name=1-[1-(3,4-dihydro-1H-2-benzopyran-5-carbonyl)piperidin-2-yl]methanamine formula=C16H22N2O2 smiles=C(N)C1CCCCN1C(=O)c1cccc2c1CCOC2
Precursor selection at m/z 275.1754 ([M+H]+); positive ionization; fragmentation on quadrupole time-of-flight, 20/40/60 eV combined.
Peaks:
intense [over 30%]: 103.055,161.060,258.150,275.176 | moderate [5 to 30%]: 77.040,98.097,105.071,131.050,228.139 | faint [up to 5%]: 133.065
